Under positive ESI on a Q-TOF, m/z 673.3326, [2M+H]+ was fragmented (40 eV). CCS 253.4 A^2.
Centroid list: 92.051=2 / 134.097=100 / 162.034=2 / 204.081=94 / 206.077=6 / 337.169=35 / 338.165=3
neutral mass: 336.1620
formula: C16H24N4O2S
smiles: CC(C)C(c1cccnc1)N(C)S(=O)(=O)c1cn(C(C)C)cn1
name: N-methyl-N-[2-methyl-1-(pyridin-3-yl)propyl]-1-(propan-2-yl)-1H-imidazole-4-sulfonamide
